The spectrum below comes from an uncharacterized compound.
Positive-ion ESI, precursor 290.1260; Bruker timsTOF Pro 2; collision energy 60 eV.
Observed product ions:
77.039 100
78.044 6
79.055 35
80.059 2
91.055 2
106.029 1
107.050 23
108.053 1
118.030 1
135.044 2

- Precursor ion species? [M+H]+
- Monoisotopic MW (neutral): 289.1175
- Identify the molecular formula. C13H15N5O3
- Which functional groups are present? amide; morpholine; furan
- Structure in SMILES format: c1(C2CN(C(=O)c3ccoc3C3CC3)CCO2)nnn[nH]1
